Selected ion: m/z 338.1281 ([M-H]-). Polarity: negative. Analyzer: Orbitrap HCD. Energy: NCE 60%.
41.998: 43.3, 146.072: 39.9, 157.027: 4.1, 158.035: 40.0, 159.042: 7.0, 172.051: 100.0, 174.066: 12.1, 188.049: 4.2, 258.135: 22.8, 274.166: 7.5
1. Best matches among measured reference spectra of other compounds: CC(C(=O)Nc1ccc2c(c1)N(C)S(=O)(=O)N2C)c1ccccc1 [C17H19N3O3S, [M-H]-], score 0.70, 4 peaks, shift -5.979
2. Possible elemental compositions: C11H19F2N5O5 (-0.1 ppm), C12H23FN3O5P (-1.6 ppm), C14H21N5O3S (-3.3 ppm), C14H27ClNO4P (-3.7 ppm); 23 CHNOPSFCl formulas within 5 ppm
3. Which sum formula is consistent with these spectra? C14H21N5O3S
4. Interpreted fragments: 274.166 C14H20N5O-; 258.135 C13H16N5O-; 146.072 C8H8N3-; 41.998 CNO-
5. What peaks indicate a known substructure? 41.998 = cyanate
6. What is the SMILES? CN1CCN(C(=O)Nc2ccc3c(c2)N(C)S(=O)(=O)N3C)CC1
